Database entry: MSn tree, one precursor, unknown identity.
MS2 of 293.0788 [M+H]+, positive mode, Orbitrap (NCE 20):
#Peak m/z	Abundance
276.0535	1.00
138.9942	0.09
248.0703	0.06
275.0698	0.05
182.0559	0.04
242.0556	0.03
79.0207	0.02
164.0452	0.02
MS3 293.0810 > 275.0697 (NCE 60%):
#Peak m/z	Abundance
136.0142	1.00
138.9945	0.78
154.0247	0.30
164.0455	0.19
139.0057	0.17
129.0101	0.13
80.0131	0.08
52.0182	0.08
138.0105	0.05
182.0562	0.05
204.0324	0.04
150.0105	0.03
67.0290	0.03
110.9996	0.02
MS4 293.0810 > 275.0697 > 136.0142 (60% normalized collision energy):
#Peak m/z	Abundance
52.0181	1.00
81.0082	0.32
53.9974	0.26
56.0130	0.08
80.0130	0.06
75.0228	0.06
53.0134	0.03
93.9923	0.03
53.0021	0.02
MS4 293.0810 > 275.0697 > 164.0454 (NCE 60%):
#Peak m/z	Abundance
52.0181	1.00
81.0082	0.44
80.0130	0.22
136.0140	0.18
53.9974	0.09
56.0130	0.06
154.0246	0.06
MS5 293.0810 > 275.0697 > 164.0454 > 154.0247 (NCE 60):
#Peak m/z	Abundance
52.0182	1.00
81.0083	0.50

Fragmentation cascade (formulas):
C13H14ClN4O2+ -(H2O)-> C13H12ClN4O+
- What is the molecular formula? C13H13ClN4O2
- Assigned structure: CCn1cc(NC(=O)c2ccc(Cl)cc2)c(C(N)=O)n1
